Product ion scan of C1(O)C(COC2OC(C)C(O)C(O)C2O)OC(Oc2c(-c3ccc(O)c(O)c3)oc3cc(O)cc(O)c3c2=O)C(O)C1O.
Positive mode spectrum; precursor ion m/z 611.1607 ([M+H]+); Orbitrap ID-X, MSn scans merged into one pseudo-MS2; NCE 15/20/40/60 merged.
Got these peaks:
mz=303.0497, rel=100, id=C15H11O7+; mz=153.0181, rel=42, id=C7H5O4+; mz=229.0493, rel=25; mz=137.0232, rel=23, id=C7H5O3+; mz=68.9970, rel=12, id=C3HO2+; mz=201.0544, rel=12; mz=85.0280, rel=11, id=C4H5O2+; mz=257.0440, rel=10, id=C14H9O5+; mz=165.0181, rel=9, id=C8H5O4+; mz=155.0490, rel=8; mz=71.0488, rel=8, id=C4H7O+; mz=129.0541, rel=8, id=C6H9O3+
